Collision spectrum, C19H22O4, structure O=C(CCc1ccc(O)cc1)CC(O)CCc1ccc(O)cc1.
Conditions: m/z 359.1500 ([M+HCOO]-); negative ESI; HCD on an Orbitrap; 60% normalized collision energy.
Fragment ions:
high: 41.0030; 43.0186; 44.9979; 57.0342; 149.0606
